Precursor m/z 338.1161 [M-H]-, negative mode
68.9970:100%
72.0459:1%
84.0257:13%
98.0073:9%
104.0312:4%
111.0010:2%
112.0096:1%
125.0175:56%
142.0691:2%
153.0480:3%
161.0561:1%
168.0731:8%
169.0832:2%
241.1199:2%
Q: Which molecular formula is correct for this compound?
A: C13H20F3N3O2S
Q: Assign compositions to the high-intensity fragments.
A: 153.0480 C4H7F2N2O2-; 125.0175 C5H5N2S-; 104.0312 C4H4F2N-; 98.0073 C4H4NS-
Q: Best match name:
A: 3-methyl-1-[2-methyl-4-(2-methylpropyl)-1,3-thiazol-5-yl]-3-(3,3,3-trifluoro-2-hydroxypropyl)urea
Q: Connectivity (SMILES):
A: Cc1nc(CC(C)C)c(NC(=O)N(C)CC(O)C(F)(F)F)s1
Q: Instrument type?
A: Bruker timsTOF Pro 2
Q: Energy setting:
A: 60 eV
Q: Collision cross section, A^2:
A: 173.6
